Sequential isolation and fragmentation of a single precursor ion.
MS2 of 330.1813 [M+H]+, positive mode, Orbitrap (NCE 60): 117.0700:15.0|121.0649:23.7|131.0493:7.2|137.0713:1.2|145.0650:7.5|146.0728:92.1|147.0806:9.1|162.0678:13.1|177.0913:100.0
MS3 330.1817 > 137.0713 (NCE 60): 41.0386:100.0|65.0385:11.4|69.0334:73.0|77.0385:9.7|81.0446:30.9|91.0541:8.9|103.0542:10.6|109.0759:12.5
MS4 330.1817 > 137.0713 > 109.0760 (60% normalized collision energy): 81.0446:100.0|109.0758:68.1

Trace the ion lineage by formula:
C18H24N3O3+ -(C11H15NO2)-> C7H9N2O+ -(CO)-> C6H9N2+
Question: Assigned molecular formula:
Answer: C18H23N3O3
Question: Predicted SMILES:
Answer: COc1cc2c(cc1OC)C(NC(=O)CCCn1cccn1)CC2
